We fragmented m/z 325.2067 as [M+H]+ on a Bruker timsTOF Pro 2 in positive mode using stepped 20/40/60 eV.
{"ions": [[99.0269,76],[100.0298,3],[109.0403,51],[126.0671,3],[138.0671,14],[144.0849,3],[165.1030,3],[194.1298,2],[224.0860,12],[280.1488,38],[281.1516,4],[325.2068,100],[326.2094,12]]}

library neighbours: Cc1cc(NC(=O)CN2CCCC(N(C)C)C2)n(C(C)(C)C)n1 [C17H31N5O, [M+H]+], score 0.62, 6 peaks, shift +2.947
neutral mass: 324.1984
candidate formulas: C21H25FN2 (-2.3 ppm), C16H28N4OS (+3.2 ppm), C17H29N2O2P (+8.5 ppm); 21 CHNOPSFCl formulas within 10 ppm
formula: C16H28N4OS
fragments: 280.1488 C14H22N3OS+; 109.0403 C5H5N2O+; 99.0269 C5H7S+
neutral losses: C2H7N (dimethylamine or ethylamine) to 280.1488
smiles: Cc1cc(C(=O)NCC2(N(C)C)CCSC2)nn1C(C)(C)C
